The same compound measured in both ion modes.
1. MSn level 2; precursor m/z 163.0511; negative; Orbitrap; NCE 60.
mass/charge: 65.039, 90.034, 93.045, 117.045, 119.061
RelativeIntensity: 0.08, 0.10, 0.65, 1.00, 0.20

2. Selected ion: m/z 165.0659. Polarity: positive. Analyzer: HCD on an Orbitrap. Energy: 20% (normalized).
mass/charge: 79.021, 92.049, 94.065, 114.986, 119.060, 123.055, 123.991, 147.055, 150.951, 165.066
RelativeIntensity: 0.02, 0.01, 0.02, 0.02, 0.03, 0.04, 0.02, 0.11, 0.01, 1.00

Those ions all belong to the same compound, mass 164.0584 from 163.0511 as [M-H]-; 164.0586 from 165.0659 as [M+H]+.
Formula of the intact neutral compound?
C8H8N2O2
Exercise: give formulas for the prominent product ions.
from the [M-H]- precursor, 119.061 C7H7N2-, 117.045 C7H5N2-, 93.045 C5H5N2-, 90.034 C6H4N-
Propose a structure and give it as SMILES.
O=C(O)c1cncnc1C1CC1
